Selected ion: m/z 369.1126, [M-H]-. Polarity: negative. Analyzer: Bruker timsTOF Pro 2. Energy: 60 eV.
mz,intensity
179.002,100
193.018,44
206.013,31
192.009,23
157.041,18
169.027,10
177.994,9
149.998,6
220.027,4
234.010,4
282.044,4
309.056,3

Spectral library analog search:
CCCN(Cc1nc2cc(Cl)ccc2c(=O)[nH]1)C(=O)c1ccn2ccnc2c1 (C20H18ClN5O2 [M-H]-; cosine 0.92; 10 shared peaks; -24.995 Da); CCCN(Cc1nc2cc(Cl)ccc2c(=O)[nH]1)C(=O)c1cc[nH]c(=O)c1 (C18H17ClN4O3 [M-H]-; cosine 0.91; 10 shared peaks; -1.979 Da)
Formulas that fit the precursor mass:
C19H19ClN4O2 (+0.6 ppm), C13H19F4N4O2P (+4.6 ppm), C16H25ClF2O3S (+4.8 ppm), C13H21ClF2N4O4 (-5.6 ppm); 118 CHNOPSFCl formulas within 10 ppm
Top-ranked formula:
C19H19ClN4O2
What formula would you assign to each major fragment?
206.013 C9H5ClN3O-, 193.018 C9H6ClN2O-, 179.002 C8H4ClN2O-
SMILES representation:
CCCN(Cc1nc2cc(Cl)ccc2c(=O)[nH]1)C(=O)c1ccnc(C)c1
